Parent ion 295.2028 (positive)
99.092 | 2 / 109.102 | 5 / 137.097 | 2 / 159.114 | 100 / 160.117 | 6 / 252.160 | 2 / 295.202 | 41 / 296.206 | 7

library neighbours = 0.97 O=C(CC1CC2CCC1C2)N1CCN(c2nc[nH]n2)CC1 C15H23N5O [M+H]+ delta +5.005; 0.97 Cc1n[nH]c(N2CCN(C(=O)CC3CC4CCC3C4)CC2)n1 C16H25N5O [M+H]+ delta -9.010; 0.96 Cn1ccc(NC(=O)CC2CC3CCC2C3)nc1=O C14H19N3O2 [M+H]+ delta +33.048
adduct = [M+H]+
formula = C16H26N2O3
fragments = 159.114 C7H15N2O2+; 109.102 C8H13+
rdbe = 5
groups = ester, amide, methoxy, tertiary amine, piperazine
name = methyl 2-[4-(2-{bicyclo[2.2.1]heptan-2-yl}acetyl)piperazin-1-yl]acetate
smiles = COC(=O)CN1CCN(C(=O)CC2CC3CCC2C3)CC1
instrument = Bruker timsTOF Pro 2
collision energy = 20 eV
ccs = 179.1
